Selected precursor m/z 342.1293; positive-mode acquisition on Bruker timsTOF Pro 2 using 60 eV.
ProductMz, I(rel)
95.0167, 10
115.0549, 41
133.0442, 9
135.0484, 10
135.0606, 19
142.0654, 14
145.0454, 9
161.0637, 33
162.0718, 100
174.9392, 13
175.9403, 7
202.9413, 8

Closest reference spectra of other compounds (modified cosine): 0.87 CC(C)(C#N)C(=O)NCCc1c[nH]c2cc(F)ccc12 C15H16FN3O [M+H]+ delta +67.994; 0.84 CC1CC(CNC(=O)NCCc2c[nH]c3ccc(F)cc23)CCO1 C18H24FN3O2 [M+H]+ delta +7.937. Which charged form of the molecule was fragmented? [M+H]+. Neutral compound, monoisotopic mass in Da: 341.1209. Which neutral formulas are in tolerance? C15H18ClF2N5 (+0.4 ppm), C15H20FN3O3S (+3.2 ppm), C11H19N9S2 (+4.5 ppm); 63 CHNOPSFCl formulas within 10 ppm. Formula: C15H20FN3O3S. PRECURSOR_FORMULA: C15H21FN3O3S+. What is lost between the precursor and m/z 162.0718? C5H12N2O3S. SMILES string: CC(CS(C)(=O)=O)NC(=O)NCCc1c[nH]c2ccc(F)cc12.
